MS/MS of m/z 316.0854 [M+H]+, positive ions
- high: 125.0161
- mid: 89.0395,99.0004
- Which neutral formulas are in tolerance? C16H14ClN3O2 (+2.1 ppm), C22H9N3 (-4.8 ppm), C11H14FN5O3S (-6.4 ppm), C12H20Cl2FNO3 (-7.3 ppm); 56 CHNOPSFCl formulas within 10 ppm
- Neutral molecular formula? C16H14ClN3O2
- formula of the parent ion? C16H15ClN3O2+
- Main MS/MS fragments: 125.0161 C7H6Cl+, 89.0395 C7H5+
- From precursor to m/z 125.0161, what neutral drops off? C9H9N3O2
- Motif-indicating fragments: 125.0161 = chlorobenzyl
- What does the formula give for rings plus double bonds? 11
- Give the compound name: 1-[(4-chlorophenyl)methyl]-3,6-dimethyl-1H-pyrazolo[3,4-b]pyridine-4-carboxylic acid
- Canonical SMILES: Cc1cc(C(=O)O)c2c(C)nn(Cc3ccc(Cl)cc3)c2n1
- MS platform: Bruker timsTOF Pro 2
- Energy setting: 60 eV
- Collision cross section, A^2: 169.4
